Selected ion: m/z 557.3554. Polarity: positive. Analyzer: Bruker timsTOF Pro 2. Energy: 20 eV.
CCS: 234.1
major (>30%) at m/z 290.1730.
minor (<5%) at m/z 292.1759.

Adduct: [2M+Na]+
Neutral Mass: 267.1834
Formula: C15H25NO3
Fragments: 290.1730 C15H25NNaO3+
